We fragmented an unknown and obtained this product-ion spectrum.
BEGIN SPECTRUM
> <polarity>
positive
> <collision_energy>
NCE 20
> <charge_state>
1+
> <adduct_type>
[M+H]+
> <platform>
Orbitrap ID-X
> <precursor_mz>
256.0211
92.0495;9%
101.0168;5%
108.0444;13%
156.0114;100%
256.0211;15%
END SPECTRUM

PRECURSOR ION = C9H10N3O2S2+
FRAGMENTS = 156.0114 C6H6NO2S+, 101.0168 C3H5N2S+, 92.0495 C6H6N+
FORMULA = C9H9N3O2S2
RDBE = 7
CLASS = Benzenesulfonamides
GROUPS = aniline nitrogen; sulfonamide; benzene ring; thiazole
NAME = sulfathiazole
SMILES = Nc1ccc(S(=O)(=O)Nc2nccs2)cc1
